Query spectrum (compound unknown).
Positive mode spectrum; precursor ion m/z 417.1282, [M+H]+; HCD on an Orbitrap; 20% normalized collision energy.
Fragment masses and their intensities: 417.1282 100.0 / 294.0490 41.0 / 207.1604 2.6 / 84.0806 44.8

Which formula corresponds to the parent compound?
C20H25BrN4O
Q: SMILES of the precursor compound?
Cc1cnc(N(C)C2CCCN(C(=O)CCc3ccccc3Br)C2)nc1
